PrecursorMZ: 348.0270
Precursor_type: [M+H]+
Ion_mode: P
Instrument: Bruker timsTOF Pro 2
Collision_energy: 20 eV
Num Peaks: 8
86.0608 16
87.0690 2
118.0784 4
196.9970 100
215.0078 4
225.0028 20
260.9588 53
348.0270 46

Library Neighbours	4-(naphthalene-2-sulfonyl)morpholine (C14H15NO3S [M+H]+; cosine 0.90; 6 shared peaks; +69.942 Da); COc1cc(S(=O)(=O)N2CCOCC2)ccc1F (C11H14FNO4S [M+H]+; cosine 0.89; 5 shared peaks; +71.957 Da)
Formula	C13H18BrNO3S
Smiles	O1CCN(S(=O)(=O)c2c(C)cc(C)c(Br)c2C)CC1
Name	4-(3-bromo-2,4,6-trimethylbenzenesulfonyl)morpholine
